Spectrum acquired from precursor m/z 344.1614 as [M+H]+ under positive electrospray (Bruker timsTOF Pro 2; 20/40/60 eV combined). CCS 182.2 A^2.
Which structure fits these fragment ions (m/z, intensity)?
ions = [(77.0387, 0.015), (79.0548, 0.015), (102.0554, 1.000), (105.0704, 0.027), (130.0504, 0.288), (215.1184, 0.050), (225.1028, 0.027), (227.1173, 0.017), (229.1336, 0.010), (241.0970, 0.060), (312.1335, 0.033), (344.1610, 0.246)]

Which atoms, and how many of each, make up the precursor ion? C18H22N3O4+. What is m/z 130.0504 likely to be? C5H8NO3+. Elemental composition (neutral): C18H21N3O4. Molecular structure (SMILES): COC(=O)N(C)CC(=O)Nc1cccnc1Oc1cccc(C)c1C. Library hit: methyl N-({[2-(2,3-dimethylphenoxy)pyridin-3-yl]carbamoyl}methyl)-N-methylcarbamate.
